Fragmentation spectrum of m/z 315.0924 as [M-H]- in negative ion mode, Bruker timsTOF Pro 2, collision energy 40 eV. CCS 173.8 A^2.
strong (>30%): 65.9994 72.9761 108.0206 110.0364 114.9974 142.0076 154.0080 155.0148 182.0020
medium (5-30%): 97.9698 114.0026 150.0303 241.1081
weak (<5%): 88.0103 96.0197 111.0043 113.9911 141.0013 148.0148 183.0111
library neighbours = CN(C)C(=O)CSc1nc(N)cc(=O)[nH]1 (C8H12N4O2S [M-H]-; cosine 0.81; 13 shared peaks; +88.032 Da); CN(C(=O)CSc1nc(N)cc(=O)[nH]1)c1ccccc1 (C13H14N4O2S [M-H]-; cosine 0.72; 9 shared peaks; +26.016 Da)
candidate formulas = C15H16N4O2S (+0.9 ppm), C14H18ClFN2O3 (+2.1 ppm), C7H12F4N8O2 (-7.1 ppm), C15H21FO2S2 (+9.4 ppm); 59 CHNOPSFCl formulas within 10 ppm
formula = C15H16N4O2S
smiles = Nc1cc(=O)[nH]c(SCC(=O)N2CCc3ccccc3C2)n1
